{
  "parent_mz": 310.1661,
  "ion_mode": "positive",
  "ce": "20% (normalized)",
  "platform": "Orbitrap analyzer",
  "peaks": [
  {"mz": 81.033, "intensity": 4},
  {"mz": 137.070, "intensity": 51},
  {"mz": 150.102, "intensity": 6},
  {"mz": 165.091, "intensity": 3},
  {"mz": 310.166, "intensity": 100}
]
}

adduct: [M+H]+
neutral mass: 309.1590
candidate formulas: C9H20F5N5O (+0.1 ppm), C13H24FNO6 (+0.2 ppm), C17H19N5O (-0.4 ppm); 11 CHNOPSFCl formulas within 5 ppm
formula: C17H19N5O
rdbe: 11
smiles: Cc1nn(C)c(C)c1C(=O)N1CC(n2cnc3ccccc32)C1
